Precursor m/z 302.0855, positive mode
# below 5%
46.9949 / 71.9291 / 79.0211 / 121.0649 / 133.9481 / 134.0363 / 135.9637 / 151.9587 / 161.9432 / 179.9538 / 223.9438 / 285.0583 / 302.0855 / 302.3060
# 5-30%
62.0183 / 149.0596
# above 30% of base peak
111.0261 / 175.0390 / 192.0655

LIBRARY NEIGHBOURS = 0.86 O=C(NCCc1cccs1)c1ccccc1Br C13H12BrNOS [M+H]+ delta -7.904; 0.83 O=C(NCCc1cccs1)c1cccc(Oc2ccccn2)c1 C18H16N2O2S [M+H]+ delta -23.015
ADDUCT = [M+H]+
CANDIDATE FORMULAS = C10H21Cl2N3OS (-0.1 ppm), C16H13ClFN3 (+0.1 ppm), C16H15NO3S (+3.2 ppm), C14H17F2NS2 (+3.9 ppm); 18 CHNOPSFCl formulas within 5 ppm
FORMULA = C16H15NO3S
FRAGMENTS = 192.0655 C10H10NO3+, 175.0390 C10H7O3+, 111.0261 C6H7S+
SMILES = COc1cccc2cc(C(=O)NCCc3ccsc3)oc12
INSTRUMENT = Orbitrap ID-X
COLLISION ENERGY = NCE 30%
